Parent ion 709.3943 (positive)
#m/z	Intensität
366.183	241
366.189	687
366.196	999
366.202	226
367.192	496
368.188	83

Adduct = [2M+Na]+
Formula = C18H25N5O2
Instrument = Bruker timsTOF Pro 2
Collision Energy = 40 eV
Ccs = 265.3
